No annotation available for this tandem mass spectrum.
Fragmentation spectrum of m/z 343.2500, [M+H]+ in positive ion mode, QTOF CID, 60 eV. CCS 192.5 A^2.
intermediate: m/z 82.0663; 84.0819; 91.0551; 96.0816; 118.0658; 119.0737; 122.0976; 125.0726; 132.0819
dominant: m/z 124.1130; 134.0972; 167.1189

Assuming [M+H]+, what neutral mass results? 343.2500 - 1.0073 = 342.2427 Da.
Mass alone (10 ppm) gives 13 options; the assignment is C20H30N4O, error +2.2 ppm, RDBE 8.
What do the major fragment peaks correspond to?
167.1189 C9H15N2O+, loss of C11H16N2
134.0972 C9H12N+, loss of C11H19N3O
124.1130 C8H14N+, loss of C12H17N3O
122.0976 C8H12N+, loss of C12H19N3O
119.0737 C8H9N+, loss of C12H22N3O
96.0816 C6H10N+, loss of C14H21N3O
82.0663 C5H8N+, loss of C15H23N3O
Pieces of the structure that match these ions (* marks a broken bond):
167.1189 *C(=O)NC1CCN(C2CC2)CC1
124.1130 *C1CCN(C2CC2)CC1
122.0976 *C1CCN(C2CC2)CC1
Matched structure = N-(1-cyclopropylpiperidin-4-yl)-4-(2-methylphenyl)piperazine-1-carboxamide, C20H30N4O, Cc1ccccc1N1CCN(C(=O)NC2CCN(C3CC3)CC2)CC1
